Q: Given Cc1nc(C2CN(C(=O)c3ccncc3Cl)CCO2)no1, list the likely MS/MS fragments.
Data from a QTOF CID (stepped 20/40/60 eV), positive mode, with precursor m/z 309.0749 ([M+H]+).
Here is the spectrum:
DOMINANT [above 30% of base peak]:
111.995 / 139.990 / 309.075
INTERMEDIATE [5-30%]:
113.003 / 114.011 / 225.043 / 267.065
CCS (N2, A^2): 169.7
